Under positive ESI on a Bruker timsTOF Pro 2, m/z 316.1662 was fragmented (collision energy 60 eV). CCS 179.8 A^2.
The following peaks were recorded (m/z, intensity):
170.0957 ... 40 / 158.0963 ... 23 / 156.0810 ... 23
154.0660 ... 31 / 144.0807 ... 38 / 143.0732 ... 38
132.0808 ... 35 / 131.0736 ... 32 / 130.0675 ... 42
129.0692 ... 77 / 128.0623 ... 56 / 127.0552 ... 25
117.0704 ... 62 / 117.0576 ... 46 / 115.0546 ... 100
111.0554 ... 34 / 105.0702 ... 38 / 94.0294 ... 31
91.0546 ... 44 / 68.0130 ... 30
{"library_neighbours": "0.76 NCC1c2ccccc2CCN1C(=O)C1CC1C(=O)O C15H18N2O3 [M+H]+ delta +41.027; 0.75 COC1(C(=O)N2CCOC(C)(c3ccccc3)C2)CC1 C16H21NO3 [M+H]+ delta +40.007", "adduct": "[M+H]+", "neutral_mass": "315.1583", "formula": "C17H21N3O3", "smiles": "COCc1nc(O)cc(N2CCOC(c3ccccc3C)C2)n1", "name": "2-(methoxymethyl)-6-[2-(2-methylphenyl)morpholin-4-yl]pyrimidin-4-ol"}
